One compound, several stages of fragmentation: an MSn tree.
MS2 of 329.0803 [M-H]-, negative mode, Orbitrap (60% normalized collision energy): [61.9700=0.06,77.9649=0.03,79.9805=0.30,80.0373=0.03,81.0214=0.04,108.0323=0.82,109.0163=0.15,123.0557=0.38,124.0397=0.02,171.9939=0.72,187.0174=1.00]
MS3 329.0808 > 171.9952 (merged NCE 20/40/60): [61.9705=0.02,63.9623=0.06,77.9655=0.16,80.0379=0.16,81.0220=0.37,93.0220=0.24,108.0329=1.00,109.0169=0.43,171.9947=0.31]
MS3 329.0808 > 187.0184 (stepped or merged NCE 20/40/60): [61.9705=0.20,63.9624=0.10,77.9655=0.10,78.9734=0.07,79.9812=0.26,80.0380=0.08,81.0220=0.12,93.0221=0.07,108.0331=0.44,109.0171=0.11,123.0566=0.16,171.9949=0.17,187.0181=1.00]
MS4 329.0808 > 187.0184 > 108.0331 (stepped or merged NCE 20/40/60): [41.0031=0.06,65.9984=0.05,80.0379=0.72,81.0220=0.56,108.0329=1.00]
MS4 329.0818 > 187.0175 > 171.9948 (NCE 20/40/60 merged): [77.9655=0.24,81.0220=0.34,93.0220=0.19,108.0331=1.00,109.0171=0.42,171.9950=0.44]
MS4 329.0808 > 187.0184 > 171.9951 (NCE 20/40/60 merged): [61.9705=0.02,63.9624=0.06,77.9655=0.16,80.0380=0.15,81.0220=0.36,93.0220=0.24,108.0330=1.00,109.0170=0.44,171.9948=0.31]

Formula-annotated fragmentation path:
C13H17N2O6S- -(C8H13O3)-> C5H4N2O3S-
C13H17N2O6S- -(C7H10O3)-> C6H7N2O3S- -(CH3)-> C5H4N2O3S-
C13H17N2O6S- -(C7H10O3)-> C6H7N2O3S- -(CH3)-> C5H4N2O3S-
- Neutral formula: C13H18N2O6S
- Compound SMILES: COc1cncc(S(=O)(=O)NCC2(C(=O)O)CCOCC2)c1
